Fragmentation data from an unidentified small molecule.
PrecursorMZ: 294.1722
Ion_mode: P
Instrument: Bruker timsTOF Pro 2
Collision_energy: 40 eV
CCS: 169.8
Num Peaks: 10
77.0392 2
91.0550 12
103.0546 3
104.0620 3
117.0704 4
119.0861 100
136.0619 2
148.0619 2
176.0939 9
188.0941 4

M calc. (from [M+H]+): 294.1722 - 1.0073 = 293.1649 Da
Considering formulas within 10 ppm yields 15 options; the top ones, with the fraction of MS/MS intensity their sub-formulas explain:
C14H20FN5O -0.9 ppm, 100%
C17H19N5 +3.0 ppm, 100%
C16H24ClN3 -3.2 ppm, 88%
C14H23N5S -8.5 ppm, 100%
Rather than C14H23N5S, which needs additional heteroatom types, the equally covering C17H19N5 is selected (+3.0 ppm, RDBE 11).
Fragment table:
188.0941 C9H10N5+, loss of C8H10
176.0939 C8H10N5+, loss of C9H10
119.0861 C9H11+, loss of C8H9N5
117.0704 C9H9+, loss of C8H11N5
91.0550 C7H7+, loss of C10H13N5; benzyl/tropylium
These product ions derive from Cc1ccc(CNc2ncnc3c2ncn3C2CC2)c(C)c1, molecular formula C17H19N5.
A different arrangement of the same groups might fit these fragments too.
